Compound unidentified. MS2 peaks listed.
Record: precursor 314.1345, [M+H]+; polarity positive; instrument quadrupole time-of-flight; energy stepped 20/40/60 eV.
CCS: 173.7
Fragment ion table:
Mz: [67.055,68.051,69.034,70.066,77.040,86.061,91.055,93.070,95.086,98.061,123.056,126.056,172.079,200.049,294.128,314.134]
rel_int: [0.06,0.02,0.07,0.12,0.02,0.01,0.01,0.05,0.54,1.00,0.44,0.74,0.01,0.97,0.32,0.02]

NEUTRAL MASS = 313.1260
PRECURSOR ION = C14H21FN3O2S+
FRAGMENTS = 294.128 C14H20N3O2S+; 200.049 C7H10N3O2S+; 123.056 C6H7N2O+; 98.061 C5H8NO+; 95.086 C7H11+
NEUTRAL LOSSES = FH (hydrogen fluoride) to 294.128
DIAGNOSTIC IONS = 70.066 = pyrrolinium (proline/pyrrolidine immonium)
FORMULA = C14H20FN3O2S
RDBE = 6
GROUPS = lactam; thioether
SMILES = O=C1CCCN1Cc1nnc(SCC2(F)CCCCC2)o1
